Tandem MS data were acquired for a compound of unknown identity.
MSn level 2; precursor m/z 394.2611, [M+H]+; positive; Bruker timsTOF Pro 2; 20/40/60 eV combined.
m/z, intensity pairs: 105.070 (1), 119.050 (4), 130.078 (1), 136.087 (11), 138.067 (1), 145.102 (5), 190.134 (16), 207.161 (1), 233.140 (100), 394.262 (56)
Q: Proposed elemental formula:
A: C23H31N5O
Q: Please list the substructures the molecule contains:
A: urea; benzene ring; piperidine; pyrrolidine; pyrimidine
Q: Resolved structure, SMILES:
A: Cc1cc(N2CCC(NC(=O)N3CCCC3c3ccccc3C)CC2)nc(C)n1
